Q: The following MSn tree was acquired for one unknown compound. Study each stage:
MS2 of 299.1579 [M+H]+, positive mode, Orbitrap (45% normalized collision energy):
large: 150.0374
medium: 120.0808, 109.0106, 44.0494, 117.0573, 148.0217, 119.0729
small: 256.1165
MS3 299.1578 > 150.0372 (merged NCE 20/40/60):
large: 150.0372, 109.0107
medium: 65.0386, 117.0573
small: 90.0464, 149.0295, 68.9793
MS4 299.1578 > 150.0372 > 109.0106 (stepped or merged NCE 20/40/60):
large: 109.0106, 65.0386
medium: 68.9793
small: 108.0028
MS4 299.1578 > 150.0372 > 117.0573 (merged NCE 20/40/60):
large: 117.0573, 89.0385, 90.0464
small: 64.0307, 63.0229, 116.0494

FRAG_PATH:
C18H23N2S+ -(C10H15N)-> C8H8NS+ -(C2H3N)-> C6H5S+
C18H23N2S+ -(C10H15N)-> C8H8NS+ -(HS)-> C8H7N+
FORMULA: C18H22N2S
SMILES: Cc1ccc(Sc2ccccc2N2CCNCC2)c(C)c1
NAME: Vortioxetine
